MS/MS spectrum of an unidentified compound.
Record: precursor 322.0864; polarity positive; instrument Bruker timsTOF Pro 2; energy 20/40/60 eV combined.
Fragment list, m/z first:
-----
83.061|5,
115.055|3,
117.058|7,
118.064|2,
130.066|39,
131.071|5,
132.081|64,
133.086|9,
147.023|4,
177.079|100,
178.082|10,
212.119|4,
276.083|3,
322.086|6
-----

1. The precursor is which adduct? [M+H]+
2. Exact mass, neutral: 321.0783
3. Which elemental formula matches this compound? C14H15N3O4S
4. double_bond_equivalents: 9
5. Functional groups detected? carboxylic acid, aniline nitrogen, sulfonamide, benzene ring, pyrazole
6. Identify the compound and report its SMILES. Cn1nccc1S(=O)(=O)N1CCC(C(=O)O)c2ccccc21
